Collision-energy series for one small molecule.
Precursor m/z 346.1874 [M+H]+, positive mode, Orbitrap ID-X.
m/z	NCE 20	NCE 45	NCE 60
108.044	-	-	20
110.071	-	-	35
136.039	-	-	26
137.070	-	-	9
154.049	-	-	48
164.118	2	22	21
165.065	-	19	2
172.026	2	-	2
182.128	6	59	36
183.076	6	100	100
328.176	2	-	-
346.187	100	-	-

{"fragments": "182.128 C9H16N3O+, 165.065 C8H9N2O2+, 164.118 C9H14N3+, 136.039 C7H6NO2+, 110.071 C5H8N3+, 108.044 C6H6NO+", "formula": "C17H23N5O3", "smiles": "Cc1nn(C)c(=O)c(C(=O)Nc2cc(C3CCCOC3)nn2C)c1C"}
